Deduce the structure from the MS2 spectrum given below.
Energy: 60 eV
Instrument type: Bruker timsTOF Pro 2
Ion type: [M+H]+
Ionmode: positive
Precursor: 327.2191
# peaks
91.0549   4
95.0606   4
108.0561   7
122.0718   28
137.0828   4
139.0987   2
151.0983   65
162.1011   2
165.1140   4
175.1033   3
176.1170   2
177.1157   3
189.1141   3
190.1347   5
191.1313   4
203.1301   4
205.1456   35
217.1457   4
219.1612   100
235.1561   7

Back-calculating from [M+H]+, 327.2191 - 1.0073 yields a neutral mass of 326.2118 Da.
Taking C19H26N4O from the 18 candidates at 10 ppm (+3.6 ppm error, RDBE 9).
MS2 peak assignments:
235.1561 C12H19N4O+, loss of toluene (C7H8)
219.1612 C12H19N4+, loss of C7H8O
205.1456 C11H17N4+, loss of C8H10O
190.1347 C11H16N3+, loss of C8H11NO
151.0983 C7H11N4+, loss of C12H16O
137.0828 C6H9N4+, loss of C13H18O
122.0718 C6H8N3+, loss of C13H19NO
108.0561 C5H6N3+, loss of C14H21NO
91.0549 C7H7+, loss of C12H20N4O; benzyl/tropylium
All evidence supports C19H26N4O with the connectivity CN(C)c1nccc(N2CCC(CO)(Cc3ccccc3)CC2)n1.
